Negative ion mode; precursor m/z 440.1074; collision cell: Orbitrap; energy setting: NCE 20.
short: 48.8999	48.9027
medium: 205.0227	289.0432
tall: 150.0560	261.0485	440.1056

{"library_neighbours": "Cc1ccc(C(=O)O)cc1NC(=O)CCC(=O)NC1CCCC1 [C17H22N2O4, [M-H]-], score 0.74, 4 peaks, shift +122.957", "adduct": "[M-H]-", "formula": "C19H18F3N3O6", "fragments": "205.0227 C7H4F3N2O2-; 150.0560 C8H8NO2-", "class": "Benzenoids > Benzene and substituted derivatives > Anilides", "groups": "amide, alcohol, nitro, benzene ring, trifluoromethyl", "smiles": "CC(=O)Nc1ccc(OCC(C)(O)C(=O)Nc2ccc([N+](=O)[O-])c(C(F)(F)F)c2)cc1", "name": "Andarine"}
